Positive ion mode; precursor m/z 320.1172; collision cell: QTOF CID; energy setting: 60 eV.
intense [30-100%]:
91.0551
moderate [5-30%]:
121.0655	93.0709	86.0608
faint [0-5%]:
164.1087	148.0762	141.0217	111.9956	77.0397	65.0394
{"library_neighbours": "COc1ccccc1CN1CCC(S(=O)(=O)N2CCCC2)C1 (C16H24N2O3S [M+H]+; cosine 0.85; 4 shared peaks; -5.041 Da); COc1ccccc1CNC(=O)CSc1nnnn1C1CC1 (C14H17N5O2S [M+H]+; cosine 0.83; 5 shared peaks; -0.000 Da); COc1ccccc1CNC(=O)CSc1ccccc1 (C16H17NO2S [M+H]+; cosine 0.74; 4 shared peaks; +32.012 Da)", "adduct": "[M+H]+", "candidate_formulas": "C10H20ClF2N3O4 (-3.5 ppm), C16H18ClN3O2 (+3.7 ppm), C9H12F3N9O (-5.5 ppm); 52 CHNOPSFCl formulas within 10 ppm", "formula": "C16H18ClN3O2", "fragments": "121.0655 C8H9O+; 91.0551 C7H7+; 86.0608 C4H8NO+", "name": "2-(2-{[(4-chloropyridin-2-yl)amino]methyl}phenoxy)-N,N-dimethylacetamide", "smiles": "CN(C)C(=O)COc1ccccc1CNc1cc(Cl)ccn1"}
